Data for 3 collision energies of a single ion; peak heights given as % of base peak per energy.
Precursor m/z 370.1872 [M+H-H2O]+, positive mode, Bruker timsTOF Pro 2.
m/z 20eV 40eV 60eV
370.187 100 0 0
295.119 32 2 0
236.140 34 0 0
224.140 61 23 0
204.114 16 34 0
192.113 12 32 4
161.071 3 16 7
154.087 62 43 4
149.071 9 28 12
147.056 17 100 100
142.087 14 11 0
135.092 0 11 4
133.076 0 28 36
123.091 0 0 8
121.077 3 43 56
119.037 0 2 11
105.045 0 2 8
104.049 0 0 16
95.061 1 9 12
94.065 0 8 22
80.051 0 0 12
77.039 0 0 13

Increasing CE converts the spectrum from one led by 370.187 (C17H23F3N5O+) to one led by 147.056 (C8H7N2O+).
List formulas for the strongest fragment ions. 204.114 C11H14N3O+; 192.113 C10H14N3O+; 161.071 C9H9N2O+; 149.071 C8H9N2O+; 147.056 C8H7N2O+; 133.076 C8H9N2+; 121.077 C7H9N2+; 104.049 C7H6N+. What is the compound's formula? C17H24F3N5O2. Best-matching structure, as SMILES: CCc1nn(C)cc1CN1CCC(OC)(c2nc(CC(F)(F)F)no2)CC1.
